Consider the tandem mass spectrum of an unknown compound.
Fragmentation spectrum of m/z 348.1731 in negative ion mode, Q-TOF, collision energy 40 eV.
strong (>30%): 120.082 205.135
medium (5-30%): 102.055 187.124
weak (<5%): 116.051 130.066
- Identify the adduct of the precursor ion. [M-H]-
- Formula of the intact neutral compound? C21H23N3O2
- Compound: N-(2,6-dimethylphenyl)-2-[N-ethyl-1-(1H-indol-5-yl)formamido]acetamide
- Best-matching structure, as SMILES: CCN(CC(=O)Nc1c(C)cccc1C)C(=O)c1ccc2[nH]ccc2c1
